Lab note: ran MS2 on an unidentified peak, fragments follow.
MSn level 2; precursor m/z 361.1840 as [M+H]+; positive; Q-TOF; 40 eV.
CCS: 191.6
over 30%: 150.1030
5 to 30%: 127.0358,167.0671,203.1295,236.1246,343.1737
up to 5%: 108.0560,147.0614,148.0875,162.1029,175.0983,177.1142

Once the [M+H]+ adduct is accounted for, M = 361.1840 - 1.0073 = 360.1767 Da.
Taking C19H22F2N4O from the 62 candidates at 10 ppm (+1.5 ppm error, RDBE 10).
Fragment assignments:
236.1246 C14H16F2N+, loss of C5H7N3O
203.1295 C11H15N4+, loss of C8H8F2O
167.0671 C10H9F2+, loss of C9H14N4O
150.1030 C8H12N3+, loss of C11H11F2NO
127.0358 C7H5F2+, loss of C12H18N4O
Parts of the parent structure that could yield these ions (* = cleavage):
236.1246 *CCCC(*)NC1CC(c2cc(F)cc(F)c2)C1
167.0671 *C1CC(c2cc(F)cc(F)c2)C1
127.0358 *C(*)c1cc(F)cc(F)c1
Verdict: 3-{[3-(3,5-difluorophenyl)cyclobutyl]amino}-1-(1-methyl-1H-pyrazol-3-yl)piperidin-2-one, formula C19H22F2N4O, SMILES Cn1ccc(N2CCCC(NC3CC(c4cc(F)cc(F)c4)C3)C2=O)n1.
Stereo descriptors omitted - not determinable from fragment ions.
